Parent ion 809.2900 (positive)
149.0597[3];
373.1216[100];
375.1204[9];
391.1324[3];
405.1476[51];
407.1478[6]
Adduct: [2M+H]+
Neutral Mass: 404.1406
Formula: C20H24N2O5S
Fragments: 405.1476 C20H25N2O5S+; 391.1324 C19H23N2O5S+; 373.1216 C19H21N2O4S+; 149.0597 C9H9O2+
Smiles: CCN(CC)S(=O)(=O)c1cccc(C(=O)NCc2ccc(C(=O)OC)cc2)c1
Instrument: Bruker timsTOF Pro 2
Collision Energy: 40 eV
Ccs: 263.5
